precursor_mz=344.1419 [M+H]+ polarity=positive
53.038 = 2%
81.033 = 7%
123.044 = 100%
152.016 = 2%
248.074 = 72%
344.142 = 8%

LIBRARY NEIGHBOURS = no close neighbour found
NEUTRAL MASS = 343.1354
CANDIDATE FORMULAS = C10H25N5O4S2 (-0.5 ppm), C15H19F2N3O4 (+0.8 ppm), C18H21N3O2S (-2.4 ppm), C9H23FN7O2PS (-2.7 ppm); 31 CHNOPSFCl formulas within 5 ppm
FORMULA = C18H21N3O2S
FRAGMENTS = 248.074 C13H14NO2S+; 123.044 C7H7O2+; 81.033 C5H5O+
SMILES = Cc1cc(C)n(C(CNC(=O)c2cc(C)oc2C)c2cccs2)n1
INSTRUMENT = Orbitrap ID-X
COLLISION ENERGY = stepped or merged NCE 15/20/60
